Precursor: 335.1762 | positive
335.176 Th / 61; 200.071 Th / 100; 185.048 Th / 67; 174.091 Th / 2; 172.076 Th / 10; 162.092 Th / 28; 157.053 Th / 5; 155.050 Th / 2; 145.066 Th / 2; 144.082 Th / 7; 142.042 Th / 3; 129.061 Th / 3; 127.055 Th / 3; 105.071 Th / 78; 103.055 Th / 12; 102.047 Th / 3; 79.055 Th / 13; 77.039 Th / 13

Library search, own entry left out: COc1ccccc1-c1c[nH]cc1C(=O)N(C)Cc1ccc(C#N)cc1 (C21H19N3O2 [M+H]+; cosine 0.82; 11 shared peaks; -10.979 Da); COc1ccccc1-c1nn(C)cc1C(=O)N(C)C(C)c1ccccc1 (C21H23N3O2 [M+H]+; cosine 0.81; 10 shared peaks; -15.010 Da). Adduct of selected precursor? [M+H]+. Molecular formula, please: C21H22N2O2. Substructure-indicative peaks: 77.039 = phenyl. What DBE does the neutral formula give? 12. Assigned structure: c1(-c2c[nH]cc2C(=O)N(C)CCc2ccccc2)ccccc1OC. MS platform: Bruker timsTOF Pro 2. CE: 20/40/60 eV combined. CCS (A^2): 177.5.
